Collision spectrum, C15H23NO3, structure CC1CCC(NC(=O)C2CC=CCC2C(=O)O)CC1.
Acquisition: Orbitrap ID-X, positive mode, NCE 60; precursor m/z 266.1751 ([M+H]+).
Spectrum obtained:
53.038 | 3 C4H5+
55.054 | 92 C4H7+
69.070 | 7 C5H9+
79.054 | 35 C6H7+
81.070 | 100 C6H9+
97.064 | 2 C6H9O+
97.101 | 10 C7H13+
124.075 | 3 C7H10NO+
152.070 | 4 C8H10NO2+
